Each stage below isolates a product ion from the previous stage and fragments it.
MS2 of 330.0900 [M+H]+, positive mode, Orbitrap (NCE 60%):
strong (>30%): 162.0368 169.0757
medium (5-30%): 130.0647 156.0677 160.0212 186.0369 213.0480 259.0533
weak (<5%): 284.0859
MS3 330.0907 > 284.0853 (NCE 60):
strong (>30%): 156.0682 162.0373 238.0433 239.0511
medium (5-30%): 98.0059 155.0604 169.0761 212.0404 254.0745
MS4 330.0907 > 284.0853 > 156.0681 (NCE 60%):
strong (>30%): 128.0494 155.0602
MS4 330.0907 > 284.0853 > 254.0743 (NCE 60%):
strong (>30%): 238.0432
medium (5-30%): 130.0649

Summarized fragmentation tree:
C16H16N3O3S+ -(CH2O2)-> C15H14N3OS+ -(CH2O)-> C14H12N3S+
Which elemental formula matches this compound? C16H15N3O3S. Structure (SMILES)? O(C)C(=O)CNC(=O)c1csc(-c2cc3ccccc3n2C)n1.
